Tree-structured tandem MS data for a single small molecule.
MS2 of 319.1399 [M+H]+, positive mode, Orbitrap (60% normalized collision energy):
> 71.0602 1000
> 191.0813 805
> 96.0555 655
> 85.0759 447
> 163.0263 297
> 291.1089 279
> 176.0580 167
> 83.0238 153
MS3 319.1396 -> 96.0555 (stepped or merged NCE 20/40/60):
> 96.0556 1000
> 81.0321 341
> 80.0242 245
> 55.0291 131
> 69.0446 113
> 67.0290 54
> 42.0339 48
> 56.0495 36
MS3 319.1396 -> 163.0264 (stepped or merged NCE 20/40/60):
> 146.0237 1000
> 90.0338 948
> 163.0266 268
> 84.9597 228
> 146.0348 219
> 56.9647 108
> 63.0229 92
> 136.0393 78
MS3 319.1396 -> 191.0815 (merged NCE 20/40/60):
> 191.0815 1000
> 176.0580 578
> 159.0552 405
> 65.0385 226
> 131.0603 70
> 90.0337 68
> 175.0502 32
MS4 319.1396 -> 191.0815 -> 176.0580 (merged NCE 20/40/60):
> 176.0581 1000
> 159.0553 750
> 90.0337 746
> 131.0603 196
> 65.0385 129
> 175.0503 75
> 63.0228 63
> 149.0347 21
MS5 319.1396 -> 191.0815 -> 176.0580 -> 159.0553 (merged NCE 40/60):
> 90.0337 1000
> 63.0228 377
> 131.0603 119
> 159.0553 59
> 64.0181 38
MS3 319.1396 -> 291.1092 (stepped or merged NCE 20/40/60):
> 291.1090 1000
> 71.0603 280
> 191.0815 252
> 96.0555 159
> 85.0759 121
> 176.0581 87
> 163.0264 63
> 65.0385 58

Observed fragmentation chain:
C15H19N4O4+ -(C2H4)-> C13H15N4O4+
Q: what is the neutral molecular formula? C15H18N4O4. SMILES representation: CCOC(=O)c1ccc(Oc2nc(OC)nc(N(C)C)n2)cc1.
